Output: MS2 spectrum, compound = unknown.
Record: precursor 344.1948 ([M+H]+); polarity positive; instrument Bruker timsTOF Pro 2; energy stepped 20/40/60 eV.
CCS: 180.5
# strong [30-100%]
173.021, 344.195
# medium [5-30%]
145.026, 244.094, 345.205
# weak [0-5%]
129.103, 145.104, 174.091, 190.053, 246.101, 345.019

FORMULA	C17H24F3N3O
SMILES	N1(CC(C)CNC(=O)c2cccc(C(F)(F)F)c2)CCN(C)CC1
